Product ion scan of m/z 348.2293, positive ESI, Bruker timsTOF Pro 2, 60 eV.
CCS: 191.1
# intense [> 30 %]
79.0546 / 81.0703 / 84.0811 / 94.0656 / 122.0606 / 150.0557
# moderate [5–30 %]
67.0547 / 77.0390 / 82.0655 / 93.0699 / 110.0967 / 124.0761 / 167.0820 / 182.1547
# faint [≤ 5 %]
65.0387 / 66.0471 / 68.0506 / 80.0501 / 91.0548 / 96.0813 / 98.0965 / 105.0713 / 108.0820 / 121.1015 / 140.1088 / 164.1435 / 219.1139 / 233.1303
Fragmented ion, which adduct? [M+H]+
Elemental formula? C19H29N3O3
Give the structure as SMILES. Cc1nc(C2CC2)oc1C(=O)NC1CCN(C2CCCCC2O)CC1
